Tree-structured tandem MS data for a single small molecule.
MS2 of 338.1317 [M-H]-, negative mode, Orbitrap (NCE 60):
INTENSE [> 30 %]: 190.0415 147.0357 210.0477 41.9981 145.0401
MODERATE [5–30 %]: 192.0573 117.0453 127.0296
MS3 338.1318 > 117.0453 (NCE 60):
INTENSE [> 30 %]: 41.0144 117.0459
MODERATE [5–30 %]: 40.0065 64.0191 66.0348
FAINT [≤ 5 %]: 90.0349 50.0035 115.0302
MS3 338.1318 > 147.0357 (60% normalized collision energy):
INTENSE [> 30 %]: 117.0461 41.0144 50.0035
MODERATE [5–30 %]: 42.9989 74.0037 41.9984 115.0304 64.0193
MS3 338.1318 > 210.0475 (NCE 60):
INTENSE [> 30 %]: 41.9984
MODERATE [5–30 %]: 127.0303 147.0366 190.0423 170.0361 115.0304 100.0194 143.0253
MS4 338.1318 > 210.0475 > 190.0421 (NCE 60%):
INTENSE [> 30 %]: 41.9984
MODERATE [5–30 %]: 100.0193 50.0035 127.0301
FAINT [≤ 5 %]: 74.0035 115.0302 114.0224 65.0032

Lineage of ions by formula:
C16H18F2N3O3- -(C9H13F2NO3)-> C7H5N2-
C16H18F2N3O3- -(C8H14FNO3)-> C8H4FN2-
C16H18F2N3O3- -(C4H13FO3)-> C12H5FN3- -(FH)-> C12H4N3-
Formula	C16H19F2N3O3
Smiles	O=C(NC1(CCO)CCOCC1)c1cccc2[nH]c(C(F)F)nc12
